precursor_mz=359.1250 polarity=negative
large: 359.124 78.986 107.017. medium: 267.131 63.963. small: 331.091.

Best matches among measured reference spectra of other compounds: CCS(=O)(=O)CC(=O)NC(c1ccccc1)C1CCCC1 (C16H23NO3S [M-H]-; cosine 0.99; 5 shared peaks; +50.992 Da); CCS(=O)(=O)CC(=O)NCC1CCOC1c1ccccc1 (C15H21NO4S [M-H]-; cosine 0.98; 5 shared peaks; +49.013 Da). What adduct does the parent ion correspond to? [M-H]-. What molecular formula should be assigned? C16H22F2N2O3S. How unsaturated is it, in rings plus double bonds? 6. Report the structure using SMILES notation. CCS(=O)(=O)CC(=O)NC1CCN(Cc2ccc(F)c(F)c2)CC1. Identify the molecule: N-{1-[(3,4-difluorophenyl)methyl]piperidin-4-yl}-2-(ethanesulfonyl)acetamide. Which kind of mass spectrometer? Bruker timsTOF Pro 2. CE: stepped 20/40/60 eV. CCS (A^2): 194.6.
